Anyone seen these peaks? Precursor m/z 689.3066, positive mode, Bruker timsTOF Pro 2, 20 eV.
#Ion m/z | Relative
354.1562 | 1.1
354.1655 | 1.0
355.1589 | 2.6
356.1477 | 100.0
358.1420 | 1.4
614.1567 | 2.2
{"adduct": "[2M+Na]+", "neutral_mass": "333.1590", "formula": "C19H19N5O", "fragments": "356.1477 C19H19N5NaO+", "rdbe": "13"}
